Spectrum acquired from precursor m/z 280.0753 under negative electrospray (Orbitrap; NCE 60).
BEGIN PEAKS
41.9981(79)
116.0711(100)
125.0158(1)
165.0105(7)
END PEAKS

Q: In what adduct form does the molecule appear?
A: [M-H]-
Q: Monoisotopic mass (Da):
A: 281.0819
Q: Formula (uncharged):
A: C14H16ClNO3
Q: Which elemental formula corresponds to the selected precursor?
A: C14H15ClNO3-
Q: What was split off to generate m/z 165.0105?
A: C5H9NO2
Q: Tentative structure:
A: CC(C)C(NC(=O)C1Cc2ccc(Cl)cc21)C(=O)O
